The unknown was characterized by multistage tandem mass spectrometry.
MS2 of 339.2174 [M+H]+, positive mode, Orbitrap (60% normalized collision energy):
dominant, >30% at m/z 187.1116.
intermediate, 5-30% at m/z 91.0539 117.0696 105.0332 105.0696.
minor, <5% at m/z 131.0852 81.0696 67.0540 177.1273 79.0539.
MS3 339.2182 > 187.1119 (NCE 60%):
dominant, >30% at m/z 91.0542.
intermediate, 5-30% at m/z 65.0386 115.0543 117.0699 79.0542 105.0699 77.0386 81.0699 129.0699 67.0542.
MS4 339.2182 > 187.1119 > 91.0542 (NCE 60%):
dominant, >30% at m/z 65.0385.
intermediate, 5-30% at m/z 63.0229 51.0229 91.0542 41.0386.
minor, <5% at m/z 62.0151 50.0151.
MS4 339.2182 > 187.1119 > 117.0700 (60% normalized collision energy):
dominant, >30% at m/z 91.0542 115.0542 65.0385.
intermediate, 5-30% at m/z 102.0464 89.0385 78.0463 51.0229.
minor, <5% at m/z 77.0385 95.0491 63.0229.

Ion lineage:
C20H27N4O+ -(C7H12N4)-> C13H15O+ -(C6H8O)-> C7H7+
C20H27N4O+ -(C7H12N4)-> C13H15O+ -(C4H6O)-> C9H9+
FORMULA: C20H26N4O
SMILES: O=C(c1ccc(C2CCCCC2)cc1)N1CCCC(n2ccnn2)C1
